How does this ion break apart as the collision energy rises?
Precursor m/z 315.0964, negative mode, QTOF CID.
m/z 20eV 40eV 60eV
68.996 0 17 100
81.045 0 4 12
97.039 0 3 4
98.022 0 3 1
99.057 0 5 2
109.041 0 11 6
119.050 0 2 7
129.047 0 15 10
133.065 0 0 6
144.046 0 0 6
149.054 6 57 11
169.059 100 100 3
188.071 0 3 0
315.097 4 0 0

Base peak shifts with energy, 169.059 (C5H8F3N2O-) first, then 68.996 (CF3-) at the top of the ramp.
Which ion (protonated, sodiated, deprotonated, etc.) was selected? [M-H]-. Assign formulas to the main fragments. 169.059 C5H8F3N2O-, 149.054 C5H7F2N2O-, 129.047 C5H6FN2O-, 109.041 C5H5N2O-, 81.045 C4H5N2-, 68.996 CF3-. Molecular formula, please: C14H15F3N2O3. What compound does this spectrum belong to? 2-[1-(2,3-dihydro-1-benzofuran-3-yl)-N-methylformamido]-N-(2,2,2-trifluoroethyl)acetamide. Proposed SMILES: CN(CC(=O)NCC(F)(F)F)C(=O)C1COc2ccccc21.
